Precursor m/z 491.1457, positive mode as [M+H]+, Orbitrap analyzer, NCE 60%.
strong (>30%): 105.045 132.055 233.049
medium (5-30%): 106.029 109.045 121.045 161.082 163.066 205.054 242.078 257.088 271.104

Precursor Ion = C25H21F2N6OS+
Fragments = 257.088 C15H11F2N2+, 242.078 C15H10F2N+, 233.049 C10H9N4OS+, 205.054 C9H9N4S+, 109.045 C7H6F+
Formula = C25H20F2N6OS
Rdbe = 18
Smiles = Cn1c(SCC(=O)N2N=C(c3ccc(F)cc3)CC2c2ccc(F)cc2)nnc1-c1ccncc1
